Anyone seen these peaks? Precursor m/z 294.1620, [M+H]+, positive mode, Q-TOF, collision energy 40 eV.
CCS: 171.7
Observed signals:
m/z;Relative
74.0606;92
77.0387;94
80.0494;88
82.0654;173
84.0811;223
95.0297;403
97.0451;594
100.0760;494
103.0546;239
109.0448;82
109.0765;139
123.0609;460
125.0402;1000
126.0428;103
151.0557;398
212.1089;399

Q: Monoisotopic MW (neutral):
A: 293.1540
Q: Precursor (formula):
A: C15H21FN3O2+
Q: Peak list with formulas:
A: 125.0402 C7H6FO+, 123.0609 C8H8F+, 100.0760 C5H10NO+, 97.0451 C6H6F+, 95.0297 C6H4F+
Q: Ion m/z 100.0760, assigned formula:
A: C5H10NO+
Q: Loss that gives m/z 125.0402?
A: C8H15N3O
Q: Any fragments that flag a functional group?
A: 77.0387 = phenyl
Q: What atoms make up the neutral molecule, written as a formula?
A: C15H20FN3O2
Q: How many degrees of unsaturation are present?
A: 7
Q: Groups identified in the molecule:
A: alcohol; secondary amine; benzene ring; pyrazole; aryl fluoride
Q: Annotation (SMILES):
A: Cc1cnn(CCNCC(O)COc2ccc(F)cc2)c1
